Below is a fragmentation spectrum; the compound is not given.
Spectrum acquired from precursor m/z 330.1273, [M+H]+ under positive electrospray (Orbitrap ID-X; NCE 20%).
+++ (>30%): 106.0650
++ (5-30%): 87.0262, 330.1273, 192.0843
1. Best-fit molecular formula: C17H19N3O2S
2. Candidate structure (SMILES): O=C(NCCc1ccncc1)c1ccc(OC2CCSC2)nc1
